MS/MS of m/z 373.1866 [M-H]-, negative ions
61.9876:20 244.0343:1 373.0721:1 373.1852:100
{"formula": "C20H27FN4S", "smiles": "CCN(CC)CCCC(C)Nc1c(C#N)c(SC)nc2ccc(F)cc12", "instrument": "Orbitrap ID-X", "collision_energy": "NCE 20%"}
